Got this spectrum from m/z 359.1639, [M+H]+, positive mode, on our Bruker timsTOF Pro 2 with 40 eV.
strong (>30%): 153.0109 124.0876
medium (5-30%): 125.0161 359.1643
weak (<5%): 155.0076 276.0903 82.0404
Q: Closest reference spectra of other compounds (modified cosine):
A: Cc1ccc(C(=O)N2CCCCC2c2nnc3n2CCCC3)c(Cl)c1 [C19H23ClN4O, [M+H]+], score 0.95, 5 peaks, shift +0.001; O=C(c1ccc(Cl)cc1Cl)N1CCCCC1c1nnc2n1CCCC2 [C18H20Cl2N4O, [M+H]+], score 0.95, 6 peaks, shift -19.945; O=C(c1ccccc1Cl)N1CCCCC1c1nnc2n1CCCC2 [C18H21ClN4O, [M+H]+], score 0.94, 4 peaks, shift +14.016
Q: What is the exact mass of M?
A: 358.1560
Q: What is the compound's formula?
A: C19H23ClN4O
Q: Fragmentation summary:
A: 153.0109 C8H6ClO+; 125.0161 C7H6Cl+; 124.0876 C6H10N3+
Q: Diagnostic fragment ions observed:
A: 125.0161 = chlorobenzyl
Q: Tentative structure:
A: Cc1cc(Cl)ccc1C(=O)N1CCCCC1c1nnc2n1CCCC2
Q: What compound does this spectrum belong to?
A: 1-(4-chloro-2-methylbenzoyl)-2-{5H,6H,7H,8H-[1,2,4]triazolo[4,3-a]pyridin-3-yl}piperidine
